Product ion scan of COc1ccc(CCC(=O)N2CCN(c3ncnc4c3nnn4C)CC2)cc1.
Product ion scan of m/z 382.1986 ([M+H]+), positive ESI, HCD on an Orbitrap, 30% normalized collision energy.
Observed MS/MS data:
strong: m/z 121.065 / 220.131
medium: m/z 177.088 / 382.198
weak: m/z 192.124
